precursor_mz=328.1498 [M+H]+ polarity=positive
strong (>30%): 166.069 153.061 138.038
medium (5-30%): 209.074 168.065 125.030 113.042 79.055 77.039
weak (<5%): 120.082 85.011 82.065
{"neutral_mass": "327.1417", "candidate_formulas": "C8H22FN9S2 (+0.5 ppm), C15H22FN3O2S (+2.6 ppm), C12H20F3N3O4 (+5.9 ppm); 42 CHNOPSFCl formulas within 10 ppm", "formula": "C15H22FN3O2S", "smiles": "s1c(CCNC(=O)N2CCC(F)(CO)C2)nc2c1CCCC2", "instrument": "Bruker timsTOF Pro 2", "collision_energy": "60 eV", "ccs": "179.7"}
